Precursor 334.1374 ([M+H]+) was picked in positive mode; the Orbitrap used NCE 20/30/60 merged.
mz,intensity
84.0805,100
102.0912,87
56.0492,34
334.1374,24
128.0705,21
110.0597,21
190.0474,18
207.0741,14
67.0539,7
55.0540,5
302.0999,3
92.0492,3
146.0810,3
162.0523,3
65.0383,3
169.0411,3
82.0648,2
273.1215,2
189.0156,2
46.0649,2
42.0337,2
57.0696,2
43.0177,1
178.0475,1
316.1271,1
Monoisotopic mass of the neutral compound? 333.1300
What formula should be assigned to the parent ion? C14H19F3N3O3+
Major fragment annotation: 128.0705 C6H10NO2+, 110.0597 C6H8NO+, 102.0912 C5H12NO+, 84.0805 C5H10N+, 56.0492 C3H6N+
What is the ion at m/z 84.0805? C5H10N+
Seeing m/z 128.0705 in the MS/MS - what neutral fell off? C8H9F3N2O
Which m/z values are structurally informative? 84.0805 = tetrahydropyridinium (piperidine type)
Chemical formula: C14H18F3N3O3
DBE: 6
Which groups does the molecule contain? alcohol; urea; pyridine; piperidine; trifluoromethyl
Propose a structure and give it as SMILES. C1C(O)CCCN1C(=O)NCc1cccnc1OCC(F)(F)F
